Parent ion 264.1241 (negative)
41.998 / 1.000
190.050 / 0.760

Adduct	[M-H]-
Neutral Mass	265.1314
Candidate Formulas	C14H19NO4 (-0.1 ppm), C7H19N7O2S (-2.7 ppm), C9H20ClN5O2 (+3.1 ppm), C7H16F5N5 (-4.6 ppm); 7 CHNOPSFCl formulas within 5 ppm
Formula	C14H19NO4
Fragments	41.998 CNO-
Diagnostic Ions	41.998 = cyanate
Smiles	CC(C)(C)OC(=O)NC(CC(=O)O)c1ccccc1
Instrument	Orbitrap ID-X
Collision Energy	NCE 15/20/60 merged
